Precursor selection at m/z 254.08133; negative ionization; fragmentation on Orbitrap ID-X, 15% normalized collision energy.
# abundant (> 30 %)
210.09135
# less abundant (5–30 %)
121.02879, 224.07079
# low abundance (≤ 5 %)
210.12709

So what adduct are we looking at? [M-H]-
Which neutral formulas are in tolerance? C13H15F2NS (-2.8 ppm), C15H13NO3 (-3.7 ppm), C6H15FN5O3P (-4.1 ppm); 12 CHNOPSFCl formulas within 5 ppm
Chemical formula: C15H13NO3
Precursor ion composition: C15H12NO3-
Give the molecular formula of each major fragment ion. 210.09135 C14H12NO-
Loss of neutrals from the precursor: CO2 (carbon dioxide) to 210.09135
What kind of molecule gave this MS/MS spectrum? Benzoic acids and derivatives
Structure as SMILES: O=C(NC(C(=O)O)c1ccccc1)c1ccccc1
